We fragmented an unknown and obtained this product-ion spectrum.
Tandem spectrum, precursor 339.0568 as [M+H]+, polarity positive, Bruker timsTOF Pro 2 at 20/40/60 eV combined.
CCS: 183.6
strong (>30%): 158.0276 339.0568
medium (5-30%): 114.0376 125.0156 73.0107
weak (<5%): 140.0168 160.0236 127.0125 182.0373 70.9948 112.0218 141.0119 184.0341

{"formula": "C15H15ClN2O3S", "smiles": "c1(C)nc(C)c(C(=O)OCC(=O)NCc2ccccc2Cl)s1"}
